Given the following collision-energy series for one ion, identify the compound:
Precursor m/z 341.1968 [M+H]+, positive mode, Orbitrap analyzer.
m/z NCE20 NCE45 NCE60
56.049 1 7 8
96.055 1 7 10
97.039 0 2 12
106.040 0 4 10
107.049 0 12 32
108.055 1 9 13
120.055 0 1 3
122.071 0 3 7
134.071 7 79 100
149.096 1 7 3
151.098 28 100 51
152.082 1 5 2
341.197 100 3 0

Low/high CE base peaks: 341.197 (C19H25N4O2+) / 134.071 (C7H8N3+).
- So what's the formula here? C19H24N4O2
- Write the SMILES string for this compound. CCCOc1ccc(CCC(=O)N2CC(Nc3ncccn3)C2)cc1
